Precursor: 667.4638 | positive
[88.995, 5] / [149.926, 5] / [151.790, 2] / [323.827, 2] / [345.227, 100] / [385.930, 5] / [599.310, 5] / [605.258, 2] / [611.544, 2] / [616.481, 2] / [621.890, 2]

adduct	[2M+Na]+
neutral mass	322.2369
formula	C17H30N4O2
precursor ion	C34H60N8NaO4+
fragments	345.227 C17H30N4NaO2+
instrument	Bruker timsTOF Pro 2
collision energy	40 eV
ccs	267.3
